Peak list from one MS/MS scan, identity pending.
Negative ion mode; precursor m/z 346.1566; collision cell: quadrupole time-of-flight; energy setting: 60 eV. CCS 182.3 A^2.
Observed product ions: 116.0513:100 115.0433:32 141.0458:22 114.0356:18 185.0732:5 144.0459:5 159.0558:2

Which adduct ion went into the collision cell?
[M-H]-
Predicted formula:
C21H21N3O2
Which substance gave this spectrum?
1-(1H-indole-7-carbonyl)-4-phenylpiperidine-4-carboxamide
Proposed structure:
NC(=O)C1(c2ccccc2)CCN(C(=O)c2cccc3cc[nH]c23)CC1
